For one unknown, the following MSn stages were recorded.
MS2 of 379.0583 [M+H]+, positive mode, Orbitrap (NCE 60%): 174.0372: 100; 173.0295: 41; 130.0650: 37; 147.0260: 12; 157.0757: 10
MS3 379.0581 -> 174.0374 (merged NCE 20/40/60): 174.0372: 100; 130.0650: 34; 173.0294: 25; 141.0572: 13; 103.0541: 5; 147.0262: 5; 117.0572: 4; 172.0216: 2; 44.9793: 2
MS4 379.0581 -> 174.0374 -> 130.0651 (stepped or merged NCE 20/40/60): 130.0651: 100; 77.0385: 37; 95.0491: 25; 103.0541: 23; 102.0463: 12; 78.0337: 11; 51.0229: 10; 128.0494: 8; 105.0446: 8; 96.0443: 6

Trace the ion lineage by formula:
C17H16FN2O3S2+ -(C7H8FNO3S)-> C10H8NS+ -(CS)-> C9H8N+
FORMULA	C17H15FN2O3S2
SMILES	COc1ccc(F)cc1S(=O)(=O)NCc1cccnc1-c1ccsc1
